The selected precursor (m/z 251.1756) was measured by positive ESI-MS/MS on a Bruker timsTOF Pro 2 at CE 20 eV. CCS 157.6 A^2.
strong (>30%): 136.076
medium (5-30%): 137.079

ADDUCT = [M+H]+
FORMULA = C14H22N2O2
SMILES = CCc1c(C(=O)NC2CCC2COC)ccn1C
